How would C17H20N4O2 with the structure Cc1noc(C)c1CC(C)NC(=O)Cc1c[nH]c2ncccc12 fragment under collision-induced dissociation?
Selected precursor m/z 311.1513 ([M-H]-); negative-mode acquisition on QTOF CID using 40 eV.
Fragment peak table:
83.050 | 4 (C5H7O-)
92.050 | 6 (C6H6N-)
108.046 | 3 (C6H6NO-)
110.061 | 18 (C6H8NO-)
117.046 | 25 (C7H5N2-)
129.046 | 100 (C8H5N2-)
131.062 | 91 (C8H7N2-)
139.087 | 2 (C7H11N2O-)
153.103 | 9 (C8H13N2O-)
157.040 | 4 (C9H5N2O-)
158.072 | 23 (C9H8N3-)
174.067 | 6 (C9H8N3O-)
200.082 | 8 (C11H10N3O-)
311.154 | 5 (C17H19N4O2-)
CCS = 175.0
